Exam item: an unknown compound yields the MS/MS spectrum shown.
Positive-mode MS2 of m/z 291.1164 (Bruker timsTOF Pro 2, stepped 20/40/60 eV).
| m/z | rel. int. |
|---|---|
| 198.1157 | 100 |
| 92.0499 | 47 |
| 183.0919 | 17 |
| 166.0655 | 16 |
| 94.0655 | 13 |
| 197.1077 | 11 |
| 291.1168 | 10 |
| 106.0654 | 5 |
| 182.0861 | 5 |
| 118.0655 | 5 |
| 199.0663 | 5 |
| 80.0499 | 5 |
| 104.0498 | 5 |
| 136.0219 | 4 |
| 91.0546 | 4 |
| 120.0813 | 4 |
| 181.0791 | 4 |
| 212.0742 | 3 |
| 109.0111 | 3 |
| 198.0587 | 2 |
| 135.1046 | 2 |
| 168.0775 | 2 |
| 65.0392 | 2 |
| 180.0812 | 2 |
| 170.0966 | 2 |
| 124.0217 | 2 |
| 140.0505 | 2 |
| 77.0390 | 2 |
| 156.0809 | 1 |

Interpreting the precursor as [M+H]+ gives M = 291.1164 - 1.0073, i.e. 290.1091 Da.
10 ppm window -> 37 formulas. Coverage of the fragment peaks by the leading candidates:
C13H12F2N6 -0.1 ppm, 88%
C15H18N2O2S +0.8 ppm, 95%
C10H13F3N6O -4.0 ppm, 89%
C8H15FN8OS +6.1 ppm, 91%
C15H15FN2O3 +8.5 ppm, 88%
Fragments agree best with C15H18N2O2S, which has 8 rings plus double bonds and a +0.8 ppm error.
Given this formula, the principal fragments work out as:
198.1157 C13H14N2+, loss of C2H5O2S
183.0919 C12H11N2+, loss of C3H8O2S
166.0655 C12H8N+, loss of C3H11NO2S
94.0655 C6H8N+, loss of C9H11NO2S
92.0499 C6H6N+, loss of C9H13NO2S
The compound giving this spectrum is 2-(ethanesulfonyl)-N-methyl-N-[(pyridin-3-yl)methyl]aniline, C15H18N2O2S, SMILES C(C)S(=O)(=O)c1ccccc1N(C)Cc1cccnc1.
